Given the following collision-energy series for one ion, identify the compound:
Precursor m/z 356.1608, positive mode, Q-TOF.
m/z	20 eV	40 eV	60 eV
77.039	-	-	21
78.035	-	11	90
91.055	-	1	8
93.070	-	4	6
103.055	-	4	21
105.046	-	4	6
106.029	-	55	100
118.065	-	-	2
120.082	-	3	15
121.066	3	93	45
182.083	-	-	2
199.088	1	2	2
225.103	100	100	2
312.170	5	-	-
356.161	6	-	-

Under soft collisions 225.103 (C14H13N2O+) leads; under hard collisions 106.029 (C6H4NO+) leads.
- which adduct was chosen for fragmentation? [M+H]+
- MS2 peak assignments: 225.103 C14H13N2O+; 120.082 C8H10N+; 106.029 C6H4NO+; 103.055 C8H7+; 78.035 C5H4N+; 77.039 C6H5+
- Suggest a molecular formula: C19H21N3O4
- Name: 2,2-dimethyl-2-({1-[4-(pyridine-4-amido)phenyl]ethyl}carbamoyl)acetic acid
- Top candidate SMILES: CC(NC(=O)C(C)(C)C(=O)O)c1ccc(NC(=O)c2ccncc2)cc1
